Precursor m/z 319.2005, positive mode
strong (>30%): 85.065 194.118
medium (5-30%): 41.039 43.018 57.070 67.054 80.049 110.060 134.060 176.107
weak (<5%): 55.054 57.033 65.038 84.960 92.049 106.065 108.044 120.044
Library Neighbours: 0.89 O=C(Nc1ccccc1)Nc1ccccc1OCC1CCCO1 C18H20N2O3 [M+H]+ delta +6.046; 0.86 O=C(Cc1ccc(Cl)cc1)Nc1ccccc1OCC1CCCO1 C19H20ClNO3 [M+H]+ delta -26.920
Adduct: [M+H]+
Neutral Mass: 318.1943
Formula: C18H26N2O3
Smiles: O=C(Nc1ccccc1OCC1CCCO1)NC1CCCCC1
Instrument: Orbitrap ID-X, MSn scans merged into one pseudo-MS2
Collision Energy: merged NCE 15/20/40/60
